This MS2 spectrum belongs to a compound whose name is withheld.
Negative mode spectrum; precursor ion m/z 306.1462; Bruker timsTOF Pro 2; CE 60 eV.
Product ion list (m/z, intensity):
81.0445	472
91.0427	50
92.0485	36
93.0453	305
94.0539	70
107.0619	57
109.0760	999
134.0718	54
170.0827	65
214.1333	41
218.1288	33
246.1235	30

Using [M-H]-, the arithmetic 306.1462 + 1.0073 gives 307.1535 Da for M.
Searched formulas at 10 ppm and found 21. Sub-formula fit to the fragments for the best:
C15H21N3O4 +0.9 ppm, 100%
C9H22N7O3P +4.2 ppm, 100%
C13H18FN7O -7.2 ppm, 100%
C11H17N9O2 +9.6 ppm, 100%
Fragment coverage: C15H21N3O4 equals C11H17N9O2. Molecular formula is C15H21N3O4 (+0.9 ppm, RDBE 7).
Fragment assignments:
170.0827 C8H12NO3-, loss of C7H8N2O
109.0760 C6H9N2-, loss of C9H11NO4
107.0619 C6H7N2-, loss of C9H13NO4
94.0539 C5H6N2-, loss of C10H14NO4
93.0453 C5H5N2-, loss of C10H15NO4
The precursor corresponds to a C15H21N3O4 species with structure CC(C)c1cc(C(=O)N2CC3COCCC3(C(=O)O)C2)n[nH]1.
